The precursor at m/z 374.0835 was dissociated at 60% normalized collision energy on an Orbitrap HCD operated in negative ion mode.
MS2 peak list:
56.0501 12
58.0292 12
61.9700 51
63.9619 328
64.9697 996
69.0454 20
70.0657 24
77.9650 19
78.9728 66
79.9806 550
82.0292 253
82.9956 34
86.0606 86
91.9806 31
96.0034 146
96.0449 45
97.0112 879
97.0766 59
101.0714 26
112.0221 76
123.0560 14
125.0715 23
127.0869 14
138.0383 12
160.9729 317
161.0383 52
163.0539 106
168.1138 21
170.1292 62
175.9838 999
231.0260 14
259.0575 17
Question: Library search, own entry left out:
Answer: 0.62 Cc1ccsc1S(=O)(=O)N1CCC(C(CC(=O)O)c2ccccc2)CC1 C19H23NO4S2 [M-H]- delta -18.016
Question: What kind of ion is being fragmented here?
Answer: [M-H]-
Question: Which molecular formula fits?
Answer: C14H21N3O5S2
Question: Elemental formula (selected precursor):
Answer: C14H20N3O5S2-
Question: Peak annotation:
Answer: 175.9838 C5H6NO2S2-, 97.0112 C5H5S-, 64.9697 HO2S-
Question: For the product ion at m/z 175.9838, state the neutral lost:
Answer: C9H14N2O3
Question: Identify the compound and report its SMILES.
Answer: CCNC(=O)CN1CCN(S(=O)(=O)c2cc(C(=O)O)sc2C)CC1
